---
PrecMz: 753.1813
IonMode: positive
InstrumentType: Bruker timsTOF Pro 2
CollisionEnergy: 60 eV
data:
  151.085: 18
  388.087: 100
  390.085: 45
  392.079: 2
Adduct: [2M+Na]+
Formula: C17H20ClN3O2S
Fragments: 151.085 C6H12N2NaO+
Groups: amide, urea, benzene ring, pyrrolidine, thiophene, aryl chloride
Name: 3-(carbamoylmethyl)-N-[(5-chloro-3-methyl-1-benzothiophen-2-yl)methyl]pyrrolidine-1-carboxamide
Smiles: Cc1c(CNC(=O)N2CCC(CC(N)=O)C2)sc2ccc(Cl)cc12
